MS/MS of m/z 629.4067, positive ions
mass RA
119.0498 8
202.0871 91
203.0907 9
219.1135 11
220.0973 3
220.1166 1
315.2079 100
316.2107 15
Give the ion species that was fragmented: [2M+H]+
If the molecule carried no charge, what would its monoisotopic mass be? 314.1994
Deduce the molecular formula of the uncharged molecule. C19H26N2O2
Which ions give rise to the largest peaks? 315.2079 C19H27N2O2+, 219.1135 C12H15N2O2+, 202.0871 C12H12NO2+, 119.0498 C8H7O+
Which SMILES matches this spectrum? C(NC(=O)c1cccc(CN2CCCC2=O)c1)C1(CCC)CC1
Instrument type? Bruker timsTOF Pro 2
CE: 20/40/60 eV combined
CCS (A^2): 250.0
